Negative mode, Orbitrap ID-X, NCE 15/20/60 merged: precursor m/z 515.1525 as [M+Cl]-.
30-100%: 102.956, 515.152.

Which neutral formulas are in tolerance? C25H28N4O4S (-0.1 ppm), C17H36Cl2FN4O4P (-0.9 ppm), C27H29ClF4O (-2.5 ppm), C15H29FN10O3S2 (-3.9 ppm); 155 CHNOPSFCl formulas within 5 ppm. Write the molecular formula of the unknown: C25H28N4O4S. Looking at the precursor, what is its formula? C25H28ClN4O4S-.
